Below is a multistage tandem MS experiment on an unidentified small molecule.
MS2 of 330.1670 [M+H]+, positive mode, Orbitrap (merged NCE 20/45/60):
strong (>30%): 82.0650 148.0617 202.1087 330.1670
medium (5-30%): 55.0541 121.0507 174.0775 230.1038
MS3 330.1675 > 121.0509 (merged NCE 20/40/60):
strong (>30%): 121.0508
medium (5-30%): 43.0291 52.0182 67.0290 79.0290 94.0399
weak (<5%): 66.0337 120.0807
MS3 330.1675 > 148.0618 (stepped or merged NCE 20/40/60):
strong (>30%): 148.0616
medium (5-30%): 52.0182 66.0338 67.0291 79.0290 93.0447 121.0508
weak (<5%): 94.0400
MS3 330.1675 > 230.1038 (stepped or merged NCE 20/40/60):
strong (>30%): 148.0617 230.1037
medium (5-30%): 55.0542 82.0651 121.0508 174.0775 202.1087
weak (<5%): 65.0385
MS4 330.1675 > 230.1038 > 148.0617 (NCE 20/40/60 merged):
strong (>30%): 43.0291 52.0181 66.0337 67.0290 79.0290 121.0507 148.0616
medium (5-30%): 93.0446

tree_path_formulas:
C15H20N7O2+ -(C10H15N3O2)-> C5H5N4+
C15H20N7O2+ -(C9H14N2O2)-> C6H6N5+
C15H20N7O2+ -(C4H8N2O)-> C11H12N5O+ -(C5H6O)-> C6H6N5+
{"formula": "C15H19N7O2", "smiles": "O=C1CN(C(=O)C2CCN(c3ccc4nncn4n3)CC2)CCN1"}
